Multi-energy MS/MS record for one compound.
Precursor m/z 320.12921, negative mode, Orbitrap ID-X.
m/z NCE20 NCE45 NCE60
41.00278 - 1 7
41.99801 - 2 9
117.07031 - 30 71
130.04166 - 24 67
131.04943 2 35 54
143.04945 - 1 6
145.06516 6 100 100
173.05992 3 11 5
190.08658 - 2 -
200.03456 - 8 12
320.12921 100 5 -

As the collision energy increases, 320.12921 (C20H18NO3-) gives way to 145.06516 (C10H9O-) as the dominant ion.
Adduct: [M-H]-
Fragments: 200.03456 C11H6NO3-, 173.05992 C11H9O2-, 145.06516 C10H9O-, 131.04943 C9H7O-, 130.04166 C9H6O-, 117.07031 C9H9-
Formula: C20H19NO3
Smiles: CC(=O)C1=C(O)C(=O)N(C(C)c2ccccc2)C1c1ccccc1
